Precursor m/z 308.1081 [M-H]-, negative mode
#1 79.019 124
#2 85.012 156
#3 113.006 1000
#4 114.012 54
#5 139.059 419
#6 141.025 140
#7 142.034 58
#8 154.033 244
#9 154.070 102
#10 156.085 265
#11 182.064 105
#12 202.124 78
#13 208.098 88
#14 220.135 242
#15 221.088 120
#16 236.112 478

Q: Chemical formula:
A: C14H19N3O3S
Q: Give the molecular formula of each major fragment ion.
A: 79.019 C5H3O-
Q: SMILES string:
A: c1(CC)nnsc1C(=O)N1C(C(=O)O)CC2CCCCC21
Q: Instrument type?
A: Bruker timsTOF Pro 2
Q: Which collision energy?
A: 40 eV
Q: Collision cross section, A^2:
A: 170.2
